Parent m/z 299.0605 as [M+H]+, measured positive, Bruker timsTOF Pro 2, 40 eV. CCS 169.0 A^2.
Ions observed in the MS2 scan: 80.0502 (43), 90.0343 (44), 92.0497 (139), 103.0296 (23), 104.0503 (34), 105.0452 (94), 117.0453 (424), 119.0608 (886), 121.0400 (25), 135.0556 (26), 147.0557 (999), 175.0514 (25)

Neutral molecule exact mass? 298.0524. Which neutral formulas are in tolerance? C14H10N4O2S (+2.6 ppm), C6H14F3N2O6P (-3.1 ppm), C10H18O6S2 (-4.2 ppm), C9H16FN2O4PS (-6.8 ppm); 63 CHNOPSFCl formulas within 10 ppm. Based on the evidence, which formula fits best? C14H10N4O2S. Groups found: nitrile, pyridine, thiophene. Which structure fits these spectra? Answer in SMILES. Cc1ccn(Cc2nc(-c3ccsc3)no2)c(=O)c1C#N.
